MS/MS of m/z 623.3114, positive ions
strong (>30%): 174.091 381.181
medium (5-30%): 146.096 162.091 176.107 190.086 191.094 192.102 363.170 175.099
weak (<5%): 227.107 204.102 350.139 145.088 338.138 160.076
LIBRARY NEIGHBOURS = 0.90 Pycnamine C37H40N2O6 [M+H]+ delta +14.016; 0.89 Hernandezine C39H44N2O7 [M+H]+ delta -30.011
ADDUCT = [M+H]+
CANDIDATE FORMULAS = C38H42N2O6 (-0.3 ppm), C27H44F2N4O10 (+2.5 ppm), C27H52ClN6O2PS2 (+3.5 ppm), C36H44F6S (-4.3 ppm), C26H39F5N8O4 (+4.3 ppm); 267 CHNOPSFCl formulas within 5 ppm
FORMULA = C38H42N2O6
GROUPS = methoxy; tertiary amine; benzene ring
SMILES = C1c2ccc(OC)c(c2)Oc2ccc(cc2)CC2c3cc(c(OC)cc3CCN2C)Oc2c(OC)c(OC)cc3c2C1N(C)CC3
NAME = Pheanthine
MAIN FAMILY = Menispermaceae
INSTRUMENT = Orbitrap ID-X
COLLISION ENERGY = 60% (normalized)
